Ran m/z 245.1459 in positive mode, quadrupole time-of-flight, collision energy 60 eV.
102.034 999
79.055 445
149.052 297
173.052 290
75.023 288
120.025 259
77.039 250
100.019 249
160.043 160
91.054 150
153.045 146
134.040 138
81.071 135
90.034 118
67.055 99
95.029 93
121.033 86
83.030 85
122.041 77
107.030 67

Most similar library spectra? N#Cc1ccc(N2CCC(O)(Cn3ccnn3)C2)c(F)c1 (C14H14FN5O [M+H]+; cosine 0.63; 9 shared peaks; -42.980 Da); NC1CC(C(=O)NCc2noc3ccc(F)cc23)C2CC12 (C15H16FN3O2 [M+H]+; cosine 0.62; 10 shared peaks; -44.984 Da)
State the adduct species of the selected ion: [M+H-H2O]+
Determine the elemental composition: C15H19FN2O
Main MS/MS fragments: 173.052 C10H6FN2+, 149.052 C8H6FN2+, 120.025 C7H3FN+, 102.034 C7H4N+, 100.019 C7H2N+, 79.055 C6H7+, 77.039 C6H5+, 75.023 C6H3+
What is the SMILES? CC(C)C(O)C1(CNc2ccc(C#N)cc2F)CC1
